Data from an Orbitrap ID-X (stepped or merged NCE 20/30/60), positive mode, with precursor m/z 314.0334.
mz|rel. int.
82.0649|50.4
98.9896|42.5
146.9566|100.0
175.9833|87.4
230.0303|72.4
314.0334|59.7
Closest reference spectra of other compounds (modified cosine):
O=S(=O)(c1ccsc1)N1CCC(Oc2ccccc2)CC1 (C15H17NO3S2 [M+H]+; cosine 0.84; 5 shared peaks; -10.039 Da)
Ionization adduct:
[M+H]+
Monoisotopic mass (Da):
313.0265
Best-fit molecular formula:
C13H15NO2S3
Structure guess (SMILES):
O=S(=O)(c1cccs1)N1CCC(c2cccs2)CC1
